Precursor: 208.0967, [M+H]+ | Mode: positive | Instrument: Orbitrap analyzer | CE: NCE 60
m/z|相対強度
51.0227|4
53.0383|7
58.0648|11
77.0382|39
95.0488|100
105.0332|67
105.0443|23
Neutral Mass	207.0895
Formula	C11H13NO3
Groups	carboxylic acid; amide; benzene ring
Smiles	CC(C)(NC(=O)c1ccccc1)C(=O)O
Name	N-benzoyl-2-methylalanine
